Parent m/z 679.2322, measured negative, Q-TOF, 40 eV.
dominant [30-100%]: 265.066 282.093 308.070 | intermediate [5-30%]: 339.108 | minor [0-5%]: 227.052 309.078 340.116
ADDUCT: [2M-H]-
NEUTRAL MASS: 340.1205
FORMULA: C14H20N4O4S
RDBE: 7
